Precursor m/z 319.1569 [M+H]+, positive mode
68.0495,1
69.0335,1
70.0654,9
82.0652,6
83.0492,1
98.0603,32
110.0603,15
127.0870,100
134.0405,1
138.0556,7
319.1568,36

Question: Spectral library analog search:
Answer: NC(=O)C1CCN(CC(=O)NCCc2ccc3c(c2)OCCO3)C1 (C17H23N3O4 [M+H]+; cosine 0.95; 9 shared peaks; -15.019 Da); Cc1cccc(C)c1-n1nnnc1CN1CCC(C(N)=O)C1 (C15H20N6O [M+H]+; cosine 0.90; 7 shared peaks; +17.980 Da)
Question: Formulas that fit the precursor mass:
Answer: C16H19FN4O2 (+1.3 ppm), C11H19F5N4O (+5.4 ppm), C14H18F4N4 (+9.0 ppm), C18H22O5 (+9.1 ppm); 38 CHNOPSFCl formulas within 10 ppm
Question: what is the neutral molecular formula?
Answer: C16H19FN4O2
Question: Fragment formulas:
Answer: 138.0556 C7H8NO2+; 127.0870 C6H11N2O+; 110.0603 C6H8NO+; 98.0603 C5H8NO+; 70.0654 C4H8N+
Question: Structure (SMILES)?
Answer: CN(Cc1cc(C#N)ccc1F)C(=O)CN1CCC(C(N)=O)C1
Question: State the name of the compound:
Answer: 1-({[(5-cyano-2-fluorophenyl)methyl](methyl)carbamoyl}methyl)pyrrolidine-3-carboxamide
Question: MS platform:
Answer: Bruker timsTOF Pro 2
Question: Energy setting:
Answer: stepped 20/40/60 eV
Question: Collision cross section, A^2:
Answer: 178.5
